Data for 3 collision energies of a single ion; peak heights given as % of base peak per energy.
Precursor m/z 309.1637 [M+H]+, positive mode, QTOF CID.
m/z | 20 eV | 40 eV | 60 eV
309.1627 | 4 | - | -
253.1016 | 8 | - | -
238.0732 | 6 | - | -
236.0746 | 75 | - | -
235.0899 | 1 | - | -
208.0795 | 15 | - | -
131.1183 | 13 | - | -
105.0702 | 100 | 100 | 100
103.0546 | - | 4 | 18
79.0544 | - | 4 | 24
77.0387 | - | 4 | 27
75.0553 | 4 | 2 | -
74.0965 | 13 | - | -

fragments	236.0746 C12H14NO2S+, 208.0795 C11H14NOS+, 131.1183 C6H15N2O+, 105.0702 C8H9+, 103.0546 C8H7+, 79.0544 C6H7+, 77.0387 C6H5+, 74.0965 C4H12N+
formula	C16H24N2O2S
smiles	Cc1cccc(CSCC(=O)NCC(=O)NC(C)(C)C)c1
